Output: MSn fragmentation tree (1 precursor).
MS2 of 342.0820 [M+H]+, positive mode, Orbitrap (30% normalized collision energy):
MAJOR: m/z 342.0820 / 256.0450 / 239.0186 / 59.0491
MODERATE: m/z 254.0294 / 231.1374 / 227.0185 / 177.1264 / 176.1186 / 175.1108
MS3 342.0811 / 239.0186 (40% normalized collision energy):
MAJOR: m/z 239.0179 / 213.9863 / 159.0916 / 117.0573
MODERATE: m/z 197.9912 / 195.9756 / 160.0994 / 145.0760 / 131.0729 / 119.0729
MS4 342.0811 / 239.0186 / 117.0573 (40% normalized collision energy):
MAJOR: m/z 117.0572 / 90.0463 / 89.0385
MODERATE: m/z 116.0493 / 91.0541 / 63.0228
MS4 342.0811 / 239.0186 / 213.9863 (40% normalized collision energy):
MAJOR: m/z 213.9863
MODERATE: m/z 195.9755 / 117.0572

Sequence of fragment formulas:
C14H21BrN3O2+, minus C4H9NO2 gives C10H12BrN2+, minus C2H5BrN gives C8H7N+
Question: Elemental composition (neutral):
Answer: C14H20BrN3O2
Question: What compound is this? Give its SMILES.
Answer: COC(C)C(=O)N1CCc2c(Br)cnc(N(C)C)c2C1
